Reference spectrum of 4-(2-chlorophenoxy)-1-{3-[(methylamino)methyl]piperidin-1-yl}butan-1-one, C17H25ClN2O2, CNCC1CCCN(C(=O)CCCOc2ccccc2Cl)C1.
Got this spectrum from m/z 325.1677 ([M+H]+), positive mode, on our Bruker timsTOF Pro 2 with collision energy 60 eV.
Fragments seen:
77.0389:10[C6H5+] 82.0649:7[C5H8N+] 84.0808:17[C5H10N+] 96.0810:7[C6H10N+] 98.0966:100[C6H12N+] 110.9999:12[C6H4Cl+] 113.0157:8[C6H6Cl+] 141.0107:23[C7H6ClO+]
Ion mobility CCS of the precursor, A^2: 167.7
